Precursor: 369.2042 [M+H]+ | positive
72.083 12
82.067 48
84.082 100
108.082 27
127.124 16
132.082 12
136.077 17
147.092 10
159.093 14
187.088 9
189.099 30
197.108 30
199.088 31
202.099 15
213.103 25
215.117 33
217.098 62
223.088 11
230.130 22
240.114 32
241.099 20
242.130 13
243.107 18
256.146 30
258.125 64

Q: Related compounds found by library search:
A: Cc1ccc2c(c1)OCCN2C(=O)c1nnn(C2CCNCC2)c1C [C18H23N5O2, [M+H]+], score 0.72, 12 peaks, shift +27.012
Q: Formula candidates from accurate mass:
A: C19H24N6O2 (+2.3 ppm), C11H25F5N6O2 (+2.7 ppm), C13H29ClN6O4 (+8.3 ppm), C13H29FN6O3S (-10.0 ppm); 53 CHNOPSFCl formulas within 10 ppm
Q: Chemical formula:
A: C19H24N6O2
Q: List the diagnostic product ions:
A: 84.082 = tetrahydropyridinium (piperidine type)
Q: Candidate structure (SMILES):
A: Cc1c(C(=O)Nc2ccc3c(c2)CCCC(=O)N3)nnn1C1CCNCC1
Q: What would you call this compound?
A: 5-methyl-N-(2-oxo-2,3,4,5-tetrahydro-1H-1-benzazepin-7-yl)-1-(piperidin-4-yl)-1H-1,2,3-triazole-4-carboxamide
Q: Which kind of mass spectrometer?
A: Bruker timsTOF Pro 2
Q: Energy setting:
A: 40 eV
Q: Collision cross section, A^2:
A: 211.0
